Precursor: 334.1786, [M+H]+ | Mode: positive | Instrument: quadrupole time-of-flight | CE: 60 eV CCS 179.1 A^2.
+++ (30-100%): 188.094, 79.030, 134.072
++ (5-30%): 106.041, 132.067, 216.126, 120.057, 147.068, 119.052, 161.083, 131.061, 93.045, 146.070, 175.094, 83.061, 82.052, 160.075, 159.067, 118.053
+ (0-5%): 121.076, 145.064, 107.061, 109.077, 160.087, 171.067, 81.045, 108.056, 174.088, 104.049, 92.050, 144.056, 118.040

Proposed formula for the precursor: C18H20N7+. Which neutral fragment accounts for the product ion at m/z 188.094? C9H10N2. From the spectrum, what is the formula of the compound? C18H19N7. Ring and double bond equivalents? 13. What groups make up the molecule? aniline nitrogen; benzene ring; imidazole; pyrazole. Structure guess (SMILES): Cc1ccn(-c2ccc(NCCCn3cnc4ccccc43)nn2)n1.
